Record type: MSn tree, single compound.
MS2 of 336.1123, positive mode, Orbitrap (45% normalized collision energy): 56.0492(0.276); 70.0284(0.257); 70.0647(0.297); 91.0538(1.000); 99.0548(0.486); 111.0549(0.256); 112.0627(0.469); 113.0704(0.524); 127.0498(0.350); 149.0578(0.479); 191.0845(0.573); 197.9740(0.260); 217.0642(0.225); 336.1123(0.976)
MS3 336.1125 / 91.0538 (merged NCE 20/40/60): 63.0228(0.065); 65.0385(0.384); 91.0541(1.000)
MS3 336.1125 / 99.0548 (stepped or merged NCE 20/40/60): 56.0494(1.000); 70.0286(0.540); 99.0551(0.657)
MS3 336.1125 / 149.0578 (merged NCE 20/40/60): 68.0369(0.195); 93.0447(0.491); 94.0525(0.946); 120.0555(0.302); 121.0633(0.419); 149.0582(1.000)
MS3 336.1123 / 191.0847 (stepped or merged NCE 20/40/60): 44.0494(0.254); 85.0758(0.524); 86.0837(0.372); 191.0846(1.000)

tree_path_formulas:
C14H18N5O3S+, minus C7H3N3O gives C7H15N2O2S+
Adduct: [M+H]+
Formula: C14H17N5O3S
Smiles: O=C(c1ccc2nccn2n1)N1CCN(S(=O)(=O)C2CC2)CC1
